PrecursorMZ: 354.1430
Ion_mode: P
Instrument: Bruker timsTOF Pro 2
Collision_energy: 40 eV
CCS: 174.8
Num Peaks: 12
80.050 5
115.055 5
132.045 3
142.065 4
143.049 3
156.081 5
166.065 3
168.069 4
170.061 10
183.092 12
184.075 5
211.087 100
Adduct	[M+H]+
Formula	C17H18F3N3O2
Smiles	CN(Cc1cn(C)nc1-c1cc2ccccc2o1)CC(O)C(F)(F)F
